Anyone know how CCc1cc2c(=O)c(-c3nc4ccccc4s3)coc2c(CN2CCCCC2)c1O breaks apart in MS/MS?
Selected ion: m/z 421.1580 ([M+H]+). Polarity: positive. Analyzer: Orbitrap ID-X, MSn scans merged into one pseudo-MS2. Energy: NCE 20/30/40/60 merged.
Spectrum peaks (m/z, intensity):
DOMINANT (above 30% of base peak): 336.069 [C19H14NO3S+], 86.096 [C5H12N+]
INTERMEDIATE (5-30%): 421.158 [C24H25N2O3S+], 177.055, 160.021
MINOR (below 5%): 308.074 [C18H14NO2S+], 294.058 [C17H12NO2S+], 161.060 [C10H9O2+], 133.065, 105.070, 69.070 [C5H9+], 58.065 [C3H8N+]
